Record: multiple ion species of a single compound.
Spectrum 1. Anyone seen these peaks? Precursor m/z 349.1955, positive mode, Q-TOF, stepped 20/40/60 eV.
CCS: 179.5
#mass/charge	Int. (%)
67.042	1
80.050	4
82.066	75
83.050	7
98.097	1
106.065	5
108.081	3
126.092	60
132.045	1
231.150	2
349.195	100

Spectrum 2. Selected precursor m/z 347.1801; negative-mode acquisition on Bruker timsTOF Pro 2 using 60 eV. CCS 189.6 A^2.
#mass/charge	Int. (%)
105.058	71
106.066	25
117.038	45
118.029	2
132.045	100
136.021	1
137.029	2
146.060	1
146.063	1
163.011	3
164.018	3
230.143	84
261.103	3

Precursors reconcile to 348.1882 from 349.1955 as [M+H]+; 348.1874 from 347.1801 as [M-H]-.
Formula: C19H28N2O2S
Fragments: from the [M+H]+ precursor, 126.092 C7H12NO+; 106.065 C7H8N+; 83.050 C5H7O+; 82.066 C5H8N+; 80.050 C5H6N+
Smiles: O=C(CC1CCNCC1)Nc1cccc(CSC2CCOCC2)c1
